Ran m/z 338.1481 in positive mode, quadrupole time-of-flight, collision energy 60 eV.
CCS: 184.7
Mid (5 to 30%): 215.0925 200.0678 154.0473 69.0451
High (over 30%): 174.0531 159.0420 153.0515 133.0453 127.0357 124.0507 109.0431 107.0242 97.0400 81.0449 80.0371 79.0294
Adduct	[M+H]+
Formula	C17H18F3N3O
Smiles	CC(C)(C)C(NC(=O)c1cncnc1)c1cccc(C(F)(F)F)c1
Name	N-{2,2-dimethyl-1-[3-(trifluoromethyl)phenyl]propyl}pyrimidine-5-carboxamide
